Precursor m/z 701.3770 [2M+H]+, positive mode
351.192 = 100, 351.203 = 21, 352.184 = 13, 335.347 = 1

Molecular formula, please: C19H22N6O
Fragmentation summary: 351.192 C19H23N6O+
Which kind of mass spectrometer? Bruker timsTOF Pro 2
Which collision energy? 20 eV
CCS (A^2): 248.7
